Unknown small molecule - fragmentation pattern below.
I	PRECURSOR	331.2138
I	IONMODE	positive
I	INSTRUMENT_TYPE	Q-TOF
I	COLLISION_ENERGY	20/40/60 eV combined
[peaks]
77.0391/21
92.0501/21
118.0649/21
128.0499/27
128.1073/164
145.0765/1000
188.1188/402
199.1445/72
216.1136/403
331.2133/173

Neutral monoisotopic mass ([M+H]+): 331.2138 - 1.0073 = 330.2065 Da
Candidate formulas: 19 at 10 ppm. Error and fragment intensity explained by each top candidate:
C9H28FN8O2P +2.5 ppm, 49%
C18H26N4O2 +2.9 ppm, 100%
C23H26N2 -9.3 ppm, 51%
m/z 216.1136 is explained by C18H26N4O2 as C12H14N3O+; no subformula of C23H26N2 matches it.
The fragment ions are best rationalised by C18H26N4O2 (delta +2.9 ppm, RDBE 8).
Annotated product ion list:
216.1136 C12H14N3O+, loss of C6H13NO
199.1445 C10H19N2O2+, loss of C8H8N2
188.1188 C11H14N3+, loss of C7H13NO2
145.0765 C9H9N2+, loss of C9H18N2O2
128.1073 C7H14NO+, loss of C11H13N3O
Pieces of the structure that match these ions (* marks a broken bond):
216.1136 *C(=O)CN(C)Cc1nc2ccccc2n1C
199.1445 *CN(C)CC(=O)N1CC(C)OC(C)C1
188.1188 *CN(C)Cc1nc2ccccc2n1C
145.0765 *Cc1nc2ccccc2n1C
The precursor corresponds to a C18H26N4O2 species with structure CC1CN(C(=O)CN(C)Cc2nc3ccccc3n2C)CC(C)O1.
